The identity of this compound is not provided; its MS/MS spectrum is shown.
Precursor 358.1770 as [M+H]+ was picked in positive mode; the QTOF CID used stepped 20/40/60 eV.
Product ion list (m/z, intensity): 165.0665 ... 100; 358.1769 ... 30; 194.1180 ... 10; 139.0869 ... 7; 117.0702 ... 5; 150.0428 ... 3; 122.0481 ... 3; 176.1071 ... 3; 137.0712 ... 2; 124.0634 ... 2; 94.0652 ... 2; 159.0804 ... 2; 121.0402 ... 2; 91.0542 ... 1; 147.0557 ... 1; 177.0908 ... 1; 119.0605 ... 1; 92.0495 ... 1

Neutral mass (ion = [M+H]+): 358.1770 - 1.0073 = 357.1697 Da.
Candidates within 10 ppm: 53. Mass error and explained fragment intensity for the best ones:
C16H24FN3O5 -0.8 ppm, 100%
C19H23N3O4 +2.4 ppm, 99%
C14H24ClN7O2 +4.8 ppm, 100%
Result: C19H23N3O4 (+2.4 ppm, RDBE 10). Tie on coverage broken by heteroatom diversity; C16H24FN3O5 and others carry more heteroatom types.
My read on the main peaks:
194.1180 C11H16NO2+, loss of C8H8N2O2
165.0665 C8H9N2O2+, loss of C11H15NO2
150.0428 C7H6N2O2+, loss of C12H18NO2
139.0869 C7H11N2O+, loss of C12H13NO3
117.0702 C9H9+, loss of C10H15N3O4
Rough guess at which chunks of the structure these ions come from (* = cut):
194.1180 *NC(CCC(=O)O)Cc1ccccc1
165.0665 *C(=O)Nc1cn(C)c(=O)cc1C
139.0869 *Nc1cn(C)c(=O)cc1C
117.0702 *CC(*)Cc1ccccc1
Verdict: Cc1cc(=O)n(C)cc1NC(=O)NC(CCC(=O)O)Cc1ccccc1 (formula C19H23N3O4).
